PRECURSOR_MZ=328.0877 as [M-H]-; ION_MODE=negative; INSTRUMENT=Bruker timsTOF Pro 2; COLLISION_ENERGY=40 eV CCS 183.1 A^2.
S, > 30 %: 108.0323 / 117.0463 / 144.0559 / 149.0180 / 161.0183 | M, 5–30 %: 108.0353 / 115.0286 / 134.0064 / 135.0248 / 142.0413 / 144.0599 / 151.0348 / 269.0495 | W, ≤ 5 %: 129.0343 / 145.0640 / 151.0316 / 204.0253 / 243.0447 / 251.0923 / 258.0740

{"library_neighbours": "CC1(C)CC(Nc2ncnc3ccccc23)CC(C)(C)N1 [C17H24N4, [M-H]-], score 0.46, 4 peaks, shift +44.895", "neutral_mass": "329.0946", "candidate_formulas": "C15H15N5O2S (+1.0 ppm), C17H16ClN3O2 (+5.7 ppm), C10H18F6NO2P (-9.0 ppm); 60 CHNOPSFCl formulas within 10 ppm", "formula": "C15H15N5O2S", "precursor_ion": "C15H14N5O2S-", "smiles": "COc1ccc(NC(=O)Nc2sc3c(c2C#N)CCNC3)cn1"}
